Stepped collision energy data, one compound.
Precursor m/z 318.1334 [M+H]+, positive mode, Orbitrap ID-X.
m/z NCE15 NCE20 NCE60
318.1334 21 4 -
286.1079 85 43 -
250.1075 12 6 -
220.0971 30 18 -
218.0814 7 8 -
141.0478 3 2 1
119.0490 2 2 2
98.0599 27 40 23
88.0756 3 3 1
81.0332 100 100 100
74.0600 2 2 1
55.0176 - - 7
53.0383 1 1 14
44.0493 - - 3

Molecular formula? C17H19NO5
Structural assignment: c1occc1CN(CCOC)C(=O)C1COc2ccccc2O1
